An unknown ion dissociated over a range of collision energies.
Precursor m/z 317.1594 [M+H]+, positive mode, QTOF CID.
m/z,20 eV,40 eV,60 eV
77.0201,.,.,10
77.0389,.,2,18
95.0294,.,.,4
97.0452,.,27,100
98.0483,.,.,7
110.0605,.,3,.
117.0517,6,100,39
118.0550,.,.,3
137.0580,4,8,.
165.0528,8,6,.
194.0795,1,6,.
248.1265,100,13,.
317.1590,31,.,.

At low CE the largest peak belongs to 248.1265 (C12H17F3NO+); by high CE, 97.0452 (C6H6F+) is largest.
1. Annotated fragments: 248.1265 C12H17F3NO+; 117.0517 C6H7F2+; 97.0452 C6H6F+; 77.0389 C6H5+
2. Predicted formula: C14H19F3N4O
3. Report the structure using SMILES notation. O=C(N1CCCC(n2ccnn2)C1)C1(C(F)(F)F)CCCC1
